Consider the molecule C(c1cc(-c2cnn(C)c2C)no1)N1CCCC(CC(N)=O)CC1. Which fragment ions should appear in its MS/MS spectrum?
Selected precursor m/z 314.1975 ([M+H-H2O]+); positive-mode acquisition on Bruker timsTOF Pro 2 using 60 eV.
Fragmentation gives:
   Peak m/z  norm. int.  assignment
-----------------------------------
     83.063          75
     92.049         100      C6H6N+
    159.112          10
